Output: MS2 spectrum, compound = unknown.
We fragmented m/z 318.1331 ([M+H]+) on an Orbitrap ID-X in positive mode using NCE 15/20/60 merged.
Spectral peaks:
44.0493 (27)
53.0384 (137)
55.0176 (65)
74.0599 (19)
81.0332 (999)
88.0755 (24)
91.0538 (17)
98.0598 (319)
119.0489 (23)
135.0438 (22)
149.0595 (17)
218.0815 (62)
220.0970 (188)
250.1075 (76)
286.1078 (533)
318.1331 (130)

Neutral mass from [M+H]+: 318.1331 - 1.0073 = 317.1258 Da.
Formula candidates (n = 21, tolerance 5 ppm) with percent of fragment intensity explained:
C15H21F2NO2S -0.9 ppm, 100%
C12H20ClN5O3 +1.1 ppm, 90%
C17H19NO5 -1.6 ppm, 100%
C11H20N5O4P +1.7 ppm, 100%
C10H19N7O3S -3.7 ppm, 100%
Fragment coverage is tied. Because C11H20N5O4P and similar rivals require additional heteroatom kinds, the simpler C17H19NO5 is chosen (-1.6 ppm; RDBE 9).
Fragment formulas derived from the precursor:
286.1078 C16H16NO4+, loss of methanol (CH4O)
220.0970 C12H14NO3+, loss of C5H6O2
98.0598 C5H8NO+, loss of C12H12O4
81.0332 C5H5O+, loss of C12H15NO4
53.0384 C4H5+, loss of C13H15NO5
Bond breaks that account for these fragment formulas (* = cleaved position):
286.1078 *CCN(Cc1ccoc1)C(=O)C1COc2ccccc2O1
220.0970 *CCN(C*)C(=O)C1COc2ccccc2O1
98.0598 *N(*)Cc1ccoc1
81.0332 *Cc1ccoc1
Answer: C17H19NO5, COCCN(Cc1ccoc1)C(=O)C1COc2ccccc2O1
